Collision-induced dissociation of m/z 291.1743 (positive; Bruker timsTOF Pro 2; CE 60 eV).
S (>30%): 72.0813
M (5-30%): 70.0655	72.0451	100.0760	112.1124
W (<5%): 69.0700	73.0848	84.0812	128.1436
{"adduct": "[M+H]+", "formula": "C13H26N2O3S", "smiles": "CC1CC(C)C(C)N(S(=O)(=O)C(C)C(=O)N(C)C)C1"}
